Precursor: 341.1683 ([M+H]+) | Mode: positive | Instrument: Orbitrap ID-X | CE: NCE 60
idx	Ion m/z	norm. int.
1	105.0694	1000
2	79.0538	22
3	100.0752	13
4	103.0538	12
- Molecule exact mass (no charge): 340.1609
- Candidate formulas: C20H24N2OS (+0.3 ppm), C17H22F2N2O3 (+3.5 ppm), C11H24N4O8 (+4.7 ppm); 22 CHNOPSFCl formulas within 5 ppm
- Empirical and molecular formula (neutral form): C20H24N2OS
- MS2 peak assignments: 105.0694 C8H9+
- What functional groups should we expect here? tertiary amine, benzene ring, piperazine
- Structure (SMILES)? Cc1cccc(COc2ccc(C(=S)N3CCN(C)CC3)cc2)c1
